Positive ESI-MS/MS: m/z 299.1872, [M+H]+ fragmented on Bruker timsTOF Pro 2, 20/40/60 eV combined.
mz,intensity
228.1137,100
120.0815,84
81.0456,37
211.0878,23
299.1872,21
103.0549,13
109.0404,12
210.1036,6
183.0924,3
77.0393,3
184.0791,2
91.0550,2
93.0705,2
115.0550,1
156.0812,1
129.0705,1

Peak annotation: 228.1137 C13H14N3O+, 120.0815 C8H10N+, 81.0456 C4H5N2+. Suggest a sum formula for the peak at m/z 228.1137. C13H14N3O+. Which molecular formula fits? C17H22N4O. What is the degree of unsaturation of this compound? 9. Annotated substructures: amide; tertiary amine; benzene ring; pyrrolidine; pyrazole. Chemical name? N-[2-phenyl-2-(pyrrolidin-1-yl)ethyl]-2-(1H-pyrazol-5-yl)acetamide. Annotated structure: c1(C(CNC(=O)Cc2ccn[nH]2)N2CCCC2)ccccc1.
